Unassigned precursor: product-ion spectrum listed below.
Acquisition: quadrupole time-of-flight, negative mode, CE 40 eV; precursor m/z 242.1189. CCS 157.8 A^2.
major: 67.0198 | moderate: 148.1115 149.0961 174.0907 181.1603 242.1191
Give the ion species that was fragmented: [M-H]-
Exact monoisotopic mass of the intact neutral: 243.1259
Determine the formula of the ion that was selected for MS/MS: C15H16NO2-
MS2 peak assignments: 174.0907 C11H12NO-, 148.1115 C10H14N-, 67.0198 C4H3O-
Peak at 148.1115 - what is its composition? C10H14N-
Neutral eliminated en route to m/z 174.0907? C4H4O
Anyone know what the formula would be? C15H17NO2
double_bond_equivalents: 8
Which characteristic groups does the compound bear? amide; benzene ring; furan
What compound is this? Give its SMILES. Cc1cccc(C(C)C)c1NC(=O)c1ccoc1
